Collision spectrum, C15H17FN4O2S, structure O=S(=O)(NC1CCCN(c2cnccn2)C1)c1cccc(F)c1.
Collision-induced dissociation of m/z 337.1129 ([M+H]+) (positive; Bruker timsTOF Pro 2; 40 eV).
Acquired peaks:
dominant (over 30%) | 108.0561 [C5H6N3+] 134.0717 [C7H8N3+] 162.1031 [C9H12N3+]
intermediate (5 to 30%) | 79.0297 107.0610 120.0561 [C6H6N3+] 133.0687
minor (up to 5%) | 81.0453 82.0660 [C5H8N+] 96.0564 106.0408 122.0722 145.0763 [C9H9N2+] 147.0795 148.0874 [C8H10N3+] 160.0876 161.0948
